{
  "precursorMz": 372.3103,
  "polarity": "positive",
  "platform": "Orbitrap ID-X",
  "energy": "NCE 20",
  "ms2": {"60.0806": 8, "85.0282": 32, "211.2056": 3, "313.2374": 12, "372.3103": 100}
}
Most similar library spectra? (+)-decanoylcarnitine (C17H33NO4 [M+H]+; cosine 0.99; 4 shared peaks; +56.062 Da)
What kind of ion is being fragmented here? [M]+
Based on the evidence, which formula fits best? C21H42NO4+
Substructure-indicative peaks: 85.0282 = acylcarnitine marker, 60.0806 = protonated trimethylamine
Which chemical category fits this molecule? Quaternary ammonium salts
Biosynthetic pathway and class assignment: Fatty acids; Fatty esters; Fatty acyl carnitines
Structure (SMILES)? CCCCCCCCCCCCCC(=O)OC(CC(=O)O)C[N+](C)(C)C
State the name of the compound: Tetradecanoylcarnitine
Natural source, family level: Hominidae
